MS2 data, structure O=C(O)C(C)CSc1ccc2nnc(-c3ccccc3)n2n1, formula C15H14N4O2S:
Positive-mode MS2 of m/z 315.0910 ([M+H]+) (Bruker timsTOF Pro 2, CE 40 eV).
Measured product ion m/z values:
MZ = 197.0832, int = 100, label = C11H9N4+
MZ = 119.0608, int = 18
MZ = 119.0166, int = 17, label = C4H7O2S+
MZ = 73.0108, int = 7, label = C3H5S+
MZ = 104.0499, int = 6
MZ = 91.0216, int = 4, label = C3H7OS+
MZ = 92.0498, int = 3
MZ = 168.0684, int = 3
MZ = 94.0402, int = 3
MZ = 77.0388, int = 2, label = C6H5+
MZ = 79.0289, int = 2
CCS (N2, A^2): 168.5
